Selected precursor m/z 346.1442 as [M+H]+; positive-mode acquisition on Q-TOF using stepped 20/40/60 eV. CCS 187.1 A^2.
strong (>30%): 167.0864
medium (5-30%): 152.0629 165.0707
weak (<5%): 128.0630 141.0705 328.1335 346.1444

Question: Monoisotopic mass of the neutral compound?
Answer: 345.1365
Question: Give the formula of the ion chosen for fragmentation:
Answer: C22H20NO3+
Question: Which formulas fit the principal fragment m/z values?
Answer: 328.1335 C22H18NO2+; 167.0864 C13H11+; 165.0707 C13H9+; 152.0629 C12H8+
Question: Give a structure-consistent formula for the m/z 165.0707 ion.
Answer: C13H9+
Question: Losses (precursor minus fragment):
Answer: H2O (water) to 328.1335
Question: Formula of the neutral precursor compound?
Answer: C22H19NO3
Question: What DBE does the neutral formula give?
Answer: 14
Question: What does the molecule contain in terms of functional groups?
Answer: ester, benzene ring, pyridine
Question: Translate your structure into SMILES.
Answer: O=C(OCc1ccc(-c2ccccc2)cc1)c1cc2c([nH]c1=O)CCC2
Question: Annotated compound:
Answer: {[1,1'-biphenyl]-4-yl}methyl 2-oxo-1H,2H,5H,6H,7H-cyclopenta[b]pyridine-3-carboxylate
